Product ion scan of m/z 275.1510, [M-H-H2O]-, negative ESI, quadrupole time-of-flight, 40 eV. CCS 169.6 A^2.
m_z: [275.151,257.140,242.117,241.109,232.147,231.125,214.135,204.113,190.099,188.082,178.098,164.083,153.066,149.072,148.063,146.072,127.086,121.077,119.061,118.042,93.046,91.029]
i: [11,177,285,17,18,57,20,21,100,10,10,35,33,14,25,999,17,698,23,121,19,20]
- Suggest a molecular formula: C14H22N4O3
- Identify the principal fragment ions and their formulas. 257.140 C14H17N4O-, 242.117 C13H14N4O-, 146.072 C8H8N3-
- Structure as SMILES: OCC1CCCN1c1cc(NCC2COCCO2)ncn1
